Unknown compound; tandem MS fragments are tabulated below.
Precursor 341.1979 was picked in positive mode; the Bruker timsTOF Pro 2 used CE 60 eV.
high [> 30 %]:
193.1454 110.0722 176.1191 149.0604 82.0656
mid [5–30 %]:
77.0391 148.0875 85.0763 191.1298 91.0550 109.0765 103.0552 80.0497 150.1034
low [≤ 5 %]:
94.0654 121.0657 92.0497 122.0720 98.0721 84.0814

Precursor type [M+H]+; M(neutral) = 341.1979 - 1.0073 = 340.1906 Da.
Candidates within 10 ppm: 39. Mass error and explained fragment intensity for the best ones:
C16H25FN4O3 -1.3 ppm, 100%
C19H24N4O2 +2.1 ppm, 100%
C17H29N2O3P -2.8 ppm, 100%
C18H29ClN2O2 -3.3 ppm, 100%
C14H25ClN8 +4.6 ppm, 100%
Fragment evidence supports C19H24N4O2 and C14H25ClN8 equally; accepted formula C19H24N4O2 at +2.1 ppm with RDBE 10.
Observed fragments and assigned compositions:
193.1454 C10H17N4+, loss of C9H8O2
176.1191 C10H14N3+, loss of C9H11NO2
149.0604 C9H9O2+, loss of C10H16N4
110.0722 C5H8N3+, loss of C14H17NO2
82.0656 C5H8N+, loss of C14H17N3O2
The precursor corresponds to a C19H24N4O2 species with structure CCc1ccc(O)c(C(=O)N2CCC(c3nnc4n3CCC4)CC2)c1.
